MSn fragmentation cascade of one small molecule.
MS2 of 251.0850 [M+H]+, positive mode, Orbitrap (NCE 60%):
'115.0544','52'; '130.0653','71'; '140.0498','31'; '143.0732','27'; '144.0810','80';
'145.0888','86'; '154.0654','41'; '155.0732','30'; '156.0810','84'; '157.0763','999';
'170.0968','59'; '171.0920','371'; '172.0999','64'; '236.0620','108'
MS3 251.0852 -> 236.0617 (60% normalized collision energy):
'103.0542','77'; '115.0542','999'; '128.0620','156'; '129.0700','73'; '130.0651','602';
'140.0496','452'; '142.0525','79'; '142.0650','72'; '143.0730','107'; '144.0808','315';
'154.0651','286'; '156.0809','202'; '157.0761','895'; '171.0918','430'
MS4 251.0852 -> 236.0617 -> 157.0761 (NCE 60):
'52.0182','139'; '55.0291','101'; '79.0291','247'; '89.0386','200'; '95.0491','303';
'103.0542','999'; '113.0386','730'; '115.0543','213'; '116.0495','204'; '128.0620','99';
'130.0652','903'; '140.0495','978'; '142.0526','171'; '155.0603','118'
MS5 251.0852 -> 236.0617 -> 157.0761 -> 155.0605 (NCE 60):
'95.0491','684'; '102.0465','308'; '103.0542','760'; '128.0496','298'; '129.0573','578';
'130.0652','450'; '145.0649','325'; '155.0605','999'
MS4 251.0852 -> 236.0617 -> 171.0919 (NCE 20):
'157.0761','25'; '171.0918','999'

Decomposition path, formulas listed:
C12H15N2O2S+ -(CH3)-> C11H12N2O2S+
FORMULA: C12H14N2O2S
SMILES: CN(C)c1cccc2c(S(N)(=O)=O)cccc12
NAME: Dansylamide
